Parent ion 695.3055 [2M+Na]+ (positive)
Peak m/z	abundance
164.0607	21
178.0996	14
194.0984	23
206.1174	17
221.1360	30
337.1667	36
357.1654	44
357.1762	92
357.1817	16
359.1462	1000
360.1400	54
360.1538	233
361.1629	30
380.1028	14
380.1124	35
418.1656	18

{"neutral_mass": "336.1586", "formula": "C19H20N4O2", "smiles": "O=C(CCc1ccccc1)Nc1cccc(OCCn2cncn2)c1", "instrument": "Bruker timsTOF Pro 2", "collision_energy": "40 eV", "ccs": "251.7"}
